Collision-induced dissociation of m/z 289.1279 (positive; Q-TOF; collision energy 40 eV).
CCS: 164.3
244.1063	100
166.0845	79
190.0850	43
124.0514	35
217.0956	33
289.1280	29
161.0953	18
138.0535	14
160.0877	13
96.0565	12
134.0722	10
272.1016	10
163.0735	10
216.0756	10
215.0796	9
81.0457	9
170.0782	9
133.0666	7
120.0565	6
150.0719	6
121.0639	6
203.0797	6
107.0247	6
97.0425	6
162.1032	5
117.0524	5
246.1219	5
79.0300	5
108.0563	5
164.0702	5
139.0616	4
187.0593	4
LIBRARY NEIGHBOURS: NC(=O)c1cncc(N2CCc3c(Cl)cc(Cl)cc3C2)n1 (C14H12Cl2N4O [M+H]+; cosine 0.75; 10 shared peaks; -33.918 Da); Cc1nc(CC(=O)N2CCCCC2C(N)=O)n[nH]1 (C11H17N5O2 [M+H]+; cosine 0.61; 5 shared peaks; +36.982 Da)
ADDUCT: [M+H]+
FORMULA: C12H15F3N4O
FRAGMENTS: 244.1063 C11H13F3N3+; 166.0845 C7H11F3N+; 124.0514 C5H6N3O+
GROUPS: amide; piperidine; trifluoromethyl
SMILES: NC(=O)c1cncc(N2CCCC(CC(F)(F)F)C2)n1
